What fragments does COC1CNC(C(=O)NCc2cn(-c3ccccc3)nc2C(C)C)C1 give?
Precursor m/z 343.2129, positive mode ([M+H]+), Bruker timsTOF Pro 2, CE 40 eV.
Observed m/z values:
high [>30%]	199.1236
mid [5-30%]	157.0770, 159.0920, 171.0923
low [<5%]	100.0763, 117.0578, 128.0500, 130.0657, 132.0815, 158.0869, 187.1237
CCS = 197.7
